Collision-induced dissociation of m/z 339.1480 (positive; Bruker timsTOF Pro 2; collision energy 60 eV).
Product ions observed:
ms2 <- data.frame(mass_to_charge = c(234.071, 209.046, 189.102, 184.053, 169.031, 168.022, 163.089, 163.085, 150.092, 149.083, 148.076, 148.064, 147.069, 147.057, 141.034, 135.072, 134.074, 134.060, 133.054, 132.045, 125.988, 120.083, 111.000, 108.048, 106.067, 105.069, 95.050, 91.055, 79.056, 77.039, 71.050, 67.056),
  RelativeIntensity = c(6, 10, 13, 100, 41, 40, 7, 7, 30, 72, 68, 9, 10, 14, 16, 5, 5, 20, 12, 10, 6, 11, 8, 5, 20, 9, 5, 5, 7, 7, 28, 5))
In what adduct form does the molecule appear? [M+H]+. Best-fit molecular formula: C17H23ClN2O3. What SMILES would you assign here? COc1ccc(Cl)c(N2CCN(CC3(CC(=O)O)CC3)CC2)c1.
